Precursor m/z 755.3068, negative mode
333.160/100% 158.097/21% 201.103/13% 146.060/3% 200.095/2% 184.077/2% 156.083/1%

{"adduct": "[2M-H]-", "formula": "C22H22N2O4", "precursor_ion": "C44H43N4O8-", "rdbe": "13", "smiles": "CCc1cccc2c(CC(=O)NC(C(=O)O)c3ccc4c(c3)CCO4)c[nH]c12", "instrument": "Bruker timsTOF Pro 2", "collision_energy": "60 eV", "ccs": "267.2"}
